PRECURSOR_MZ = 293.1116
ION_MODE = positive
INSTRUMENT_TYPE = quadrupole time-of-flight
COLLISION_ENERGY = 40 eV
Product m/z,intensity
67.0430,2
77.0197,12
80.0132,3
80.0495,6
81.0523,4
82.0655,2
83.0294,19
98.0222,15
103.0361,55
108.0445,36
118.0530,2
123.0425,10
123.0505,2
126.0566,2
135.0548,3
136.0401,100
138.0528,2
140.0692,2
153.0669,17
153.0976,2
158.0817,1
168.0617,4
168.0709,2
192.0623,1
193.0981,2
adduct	[M+H]+
precursor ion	C12H16F3N2O3+
fragments	123.0425 C5H6F3+, 108.0445 C6H6NO+, 103.0361 C5H5F2+, 98.0222 C2H3F3N+, 80.0495 C5H6N+
formula	C12H15F3N2O3
smiles	CCC(NC(=O)c1cc(C2CC2)no1)C(O)C(F)(F)F
name	3-cyclopropyl-N-(1,1,1-trifluoro-2-hydroxypentan-3-yl)-1,2-oxazole-5-carboxamide
